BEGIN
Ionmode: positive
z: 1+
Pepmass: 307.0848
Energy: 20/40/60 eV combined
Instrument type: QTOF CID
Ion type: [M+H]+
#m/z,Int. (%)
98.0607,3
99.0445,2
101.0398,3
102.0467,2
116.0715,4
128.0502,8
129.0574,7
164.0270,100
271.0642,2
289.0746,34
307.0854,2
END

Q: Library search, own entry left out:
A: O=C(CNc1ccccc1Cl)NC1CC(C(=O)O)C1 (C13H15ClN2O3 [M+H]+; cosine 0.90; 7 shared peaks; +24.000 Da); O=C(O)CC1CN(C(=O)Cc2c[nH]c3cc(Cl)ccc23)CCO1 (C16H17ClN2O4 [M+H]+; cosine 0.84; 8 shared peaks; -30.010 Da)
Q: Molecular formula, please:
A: C15H15ClN2O3
Q: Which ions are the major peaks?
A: 289.0746 C15H14ClN2O2+; 164.0270 C9H7ClN+; 128.0502 C9H6N+
Q: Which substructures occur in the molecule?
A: carboxylic acid; amide; benzene ring; indole; aryl chloride
Q: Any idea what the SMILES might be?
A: O=C(Cc1c[nH]c2ccc(Cl)cc12)NCC1(C(=O)O)CC1
